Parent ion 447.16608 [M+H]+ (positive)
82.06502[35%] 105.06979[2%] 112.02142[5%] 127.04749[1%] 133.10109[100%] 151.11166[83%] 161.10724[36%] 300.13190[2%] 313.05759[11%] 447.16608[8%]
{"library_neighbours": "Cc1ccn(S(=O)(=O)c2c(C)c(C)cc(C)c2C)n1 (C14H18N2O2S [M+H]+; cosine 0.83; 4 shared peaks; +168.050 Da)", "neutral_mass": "446.1599", "formula": "C19H25F3N4O3S", "fragments": "313.05759 C9H12F3N4O3S+, 133.10109 C10H13+, 82.06502 C5H8N+", "smiles": "Cc1cc(C)c(C)c(S(=O)(=O)N2CCC(n3nc(C(F)(F)F)n(C)c3=O)CC2)c1C", "instrument": "Orbitrap ID-X", "collision_energy": "NCE 30%"}
